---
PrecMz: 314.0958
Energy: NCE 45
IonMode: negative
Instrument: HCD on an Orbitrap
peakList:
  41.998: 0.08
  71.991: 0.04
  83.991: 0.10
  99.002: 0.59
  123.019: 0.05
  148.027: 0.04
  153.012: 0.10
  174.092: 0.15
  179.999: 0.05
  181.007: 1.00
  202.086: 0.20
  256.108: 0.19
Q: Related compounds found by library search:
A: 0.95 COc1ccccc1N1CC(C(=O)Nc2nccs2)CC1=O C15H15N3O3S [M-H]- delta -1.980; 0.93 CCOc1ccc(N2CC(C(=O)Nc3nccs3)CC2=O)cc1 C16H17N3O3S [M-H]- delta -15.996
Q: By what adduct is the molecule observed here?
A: [M-H]-
Q: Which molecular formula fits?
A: C16H17N3O2S
Q: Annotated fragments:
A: 202.086 C12H12NO2-; 181.007 C7H5N2O2S-; 174.092 C11H12NO-; 153.012 C6H5N2OS-; 99.002 C3H3N2S-
Q: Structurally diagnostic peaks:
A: 41.998 = cyanate
Q: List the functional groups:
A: amide, lactam, benzene ring, thiazole
Q: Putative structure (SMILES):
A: Cc1cc(C)cc(N2CC(C(=O)Nc3nccs3)CC2=O)c1
Q: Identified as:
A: 1-(3,5-dimethylphenyl)-5-oxo-N-(1,3-thiazol-2-yl)pyrrolidine-3-carboxamide
